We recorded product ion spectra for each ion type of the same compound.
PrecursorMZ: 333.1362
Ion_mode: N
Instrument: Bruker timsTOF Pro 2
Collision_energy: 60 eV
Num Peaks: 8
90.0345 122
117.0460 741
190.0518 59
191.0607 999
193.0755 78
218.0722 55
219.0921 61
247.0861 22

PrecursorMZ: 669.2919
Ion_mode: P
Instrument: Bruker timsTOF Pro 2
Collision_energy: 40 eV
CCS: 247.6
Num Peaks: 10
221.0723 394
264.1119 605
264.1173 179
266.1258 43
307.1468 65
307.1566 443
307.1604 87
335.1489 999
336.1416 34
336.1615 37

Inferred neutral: 334.1435 from 333.1362 as [M-H]-; 334.1423 from 669.2919 as [2M+H]+
1. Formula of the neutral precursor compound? C19H18N4O2
2. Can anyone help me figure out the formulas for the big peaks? from the [2M+H]+ precursor, 335.1489 C19H19N4O2+, 307.1566 C18H19N4O+, 264.1119 C16H14N3O+, 221.0723 C14H9N2O+
3. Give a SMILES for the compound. c1cc(Nc2cccc(C(=O)N3CCNC(=O)C3C)c2)ccc1C#N
